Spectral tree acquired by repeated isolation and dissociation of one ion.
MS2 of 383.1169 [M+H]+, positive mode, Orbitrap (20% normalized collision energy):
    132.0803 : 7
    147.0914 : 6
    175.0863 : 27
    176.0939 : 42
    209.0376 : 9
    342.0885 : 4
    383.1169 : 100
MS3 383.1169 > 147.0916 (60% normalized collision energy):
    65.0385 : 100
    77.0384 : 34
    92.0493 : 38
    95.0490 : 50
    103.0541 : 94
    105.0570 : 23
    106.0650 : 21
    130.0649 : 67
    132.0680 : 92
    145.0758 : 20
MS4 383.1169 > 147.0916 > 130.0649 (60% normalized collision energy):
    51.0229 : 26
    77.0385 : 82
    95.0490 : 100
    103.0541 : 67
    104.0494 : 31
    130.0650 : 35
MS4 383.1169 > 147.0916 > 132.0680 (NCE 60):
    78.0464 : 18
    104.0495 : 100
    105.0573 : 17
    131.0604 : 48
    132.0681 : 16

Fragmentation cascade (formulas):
C19H19N4O3S+ -(C10H8N2O3S)-> C9H11N2+ -(H3N)-> C9H8N+
C19H19N4O3S+ -(C10H8N2O3S)-> C9H11N2+ -(CH3)-> C8H8N2+
State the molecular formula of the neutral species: C19H18N4O3S. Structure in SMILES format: c1ccc(-n2cc(S(=O)(=O)Nc3ccc4c(c3)CCCC(=O)N4)cn2)cc1.
